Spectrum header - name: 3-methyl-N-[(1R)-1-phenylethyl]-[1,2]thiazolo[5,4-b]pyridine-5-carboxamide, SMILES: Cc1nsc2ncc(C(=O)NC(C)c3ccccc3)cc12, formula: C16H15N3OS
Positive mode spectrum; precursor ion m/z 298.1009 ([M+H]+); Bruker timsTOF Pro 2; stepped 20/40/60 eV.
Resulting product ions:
77.0389 3 (C6H5+)
105.0701 4 (C8H9+)
110.0060 4
120.0816 20 (C8H10N+)
122.0059 3
149.0177 40 (C7H5N2S+)
151.0329 15 (C7H7N2S+)
167.0282 14
177.0135 4 (C8H5N2OS+)
179.0280 19 (C8H7N2OS+)
194.0387 66 (C8H8N3OS+)
298.1014 100 (C16H16N3OS+)
Ion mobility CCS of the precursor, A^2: 176.4
